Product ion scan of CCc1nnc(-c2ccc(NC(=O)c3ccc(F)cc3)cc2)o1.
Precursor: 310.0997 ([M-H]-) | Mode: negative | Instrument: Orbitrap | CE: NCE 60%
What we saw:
| m/z | rel. int. |
|---|---|
| 41.998 | 11 |
| 95.030 | 11 |
| 117.045 | 9 |
| 118.029 | 5 |
| 143.024 | 60 |
| 158.035 | 17 |
| 196.056 | 2 |
| 239.062 | 100 |
